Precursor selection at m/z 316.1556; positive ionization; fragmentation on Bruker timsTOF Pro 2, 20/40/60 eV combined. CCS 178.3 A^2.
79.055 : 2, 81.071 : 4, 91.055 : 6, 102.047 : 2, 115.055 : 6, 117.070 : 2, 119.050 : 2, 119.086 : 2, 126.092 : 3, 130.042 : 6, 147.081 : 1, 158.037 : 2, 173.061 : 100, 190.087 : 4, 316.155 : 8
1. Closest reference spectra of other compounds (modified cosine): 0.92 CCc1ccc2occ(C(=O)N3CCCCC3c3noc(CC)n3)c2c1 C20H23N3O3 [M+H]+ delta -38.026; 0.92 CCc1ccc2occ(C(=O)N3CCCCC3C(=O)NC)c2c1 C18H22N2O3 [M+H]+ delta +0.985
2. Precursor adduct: [M+H]+
3. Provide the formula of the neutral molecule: C18H21NO4
4. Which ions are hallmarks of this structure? 91.055 = benzyl/tropylium
5. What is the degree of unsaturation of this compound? 9
6. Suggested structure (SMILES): CCc1ccc2occ(C(=O)NC3CCC(C(=O)O)CC3)c2c1
7. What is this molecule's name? 4-(5-ethyl-1-benzofuran-3-amido)cyclohexane-1-carboxylic acid
